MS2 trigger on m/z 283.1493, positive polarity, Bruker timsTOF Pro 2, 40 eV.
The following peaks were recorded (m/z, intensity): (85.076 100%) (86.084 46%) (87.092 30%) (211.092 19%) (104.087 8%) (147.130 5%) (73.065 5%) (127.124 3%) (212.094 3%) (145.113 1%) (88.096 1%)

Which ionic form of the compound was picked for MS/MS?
[M+H]+
Which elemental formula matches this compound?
C11H23FN2O3S
Predicted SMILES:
CC(C)(CO)N1CCN(S(=O)(=O)CCCF)CC1
